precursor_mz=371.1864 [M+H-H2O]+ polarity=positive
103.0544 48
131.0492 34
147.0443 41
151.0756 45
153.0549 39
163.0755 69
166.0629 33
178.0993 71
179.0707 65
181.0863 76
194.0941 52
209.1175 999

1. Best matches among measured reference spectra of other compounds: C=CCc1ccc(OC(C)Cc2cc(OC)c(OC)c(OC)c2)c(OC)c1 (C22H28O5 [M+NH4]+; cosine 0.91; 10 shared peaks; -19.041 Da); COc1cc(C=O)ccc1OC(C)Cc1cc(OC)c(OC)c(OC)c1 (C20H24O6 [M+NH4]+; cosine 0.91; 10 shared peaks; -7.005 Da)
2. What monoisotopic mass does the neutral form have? 388.1886
3. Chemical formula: C22H28O6
4. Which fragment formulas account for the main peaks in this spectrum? 209.1175 C12H17O3+, 181.0863 C10H13O3+, 178.0993 C11H14O2+
5. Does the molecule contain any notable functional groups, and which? alcohol; methoxy; benzene ring
6. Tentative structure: COc1cc(C=CCO)ccc1OC(C)Cc1cc(OC)c(OC)c(OC)c1
7. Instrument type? Orbitrap ID-X
8. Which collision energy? stepped or merged NCE 15/20/60
